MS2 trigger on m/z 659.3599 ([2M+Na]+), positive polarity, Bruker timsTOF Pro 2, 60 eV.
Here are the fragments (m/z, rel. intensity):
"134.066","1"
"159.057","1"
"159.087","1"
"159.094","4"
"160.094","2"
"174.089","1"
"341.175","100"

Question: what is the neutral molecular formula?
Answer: C17H23FN4O
Question: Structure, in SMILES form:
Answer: Cc1nnc(CN2CCCC(OCc3ccccc3F)C2)n1C
